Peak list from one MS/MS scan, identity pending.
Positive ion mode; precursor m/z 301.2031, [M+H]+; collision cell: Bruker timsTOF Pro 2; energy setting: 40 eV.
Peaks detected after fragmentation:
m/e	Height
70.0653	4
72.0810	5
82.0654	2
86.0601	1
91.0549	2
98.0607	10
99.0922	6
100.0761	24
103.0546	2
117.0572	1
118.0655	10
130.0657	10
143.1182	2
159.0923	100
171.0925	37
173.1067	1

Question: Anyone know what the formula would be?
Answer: C17H24N4O
Question: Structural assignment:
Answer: Cc1ncc(CN2CC(O)C(N(C)C)C2)n1-c1ccccc1
